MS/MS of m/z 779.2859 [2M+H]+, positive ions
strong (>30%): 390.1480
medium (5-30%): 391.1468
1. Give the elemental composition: C19H23N3O4S
2. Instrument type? Bruker timsTOF Pro 2
3. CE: 20 eV
